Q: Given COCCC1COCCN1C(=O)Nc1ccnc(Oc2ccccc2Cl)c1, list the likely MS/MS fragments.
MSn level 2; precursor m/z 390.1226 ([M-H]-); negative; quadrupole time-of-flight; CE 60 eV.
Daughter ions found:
65.9991 (7) [C3NO-] 82.0669 (7) [C5H8N-]
92.0152 (5) [C5H2NO-] 107.0014 (11)
112.0765 (4) [C6H10NO-] 126.0129 (4)
126.9951 (100) [C6H4ClO-] 134.0122 (19)
141.0436 (6) 141.0493 (3)
152.0288 (5) 166.0292 (2) [C11H4NO-]
176.0279 (5) [C10H7ClN-] 177.0209 (11)
178.0061 (5) 182.0463 (3)
202.0072 (2) [C11H5ClNO-] 219.0299 (3)
251.0838 (3)
Collision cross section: 200.9
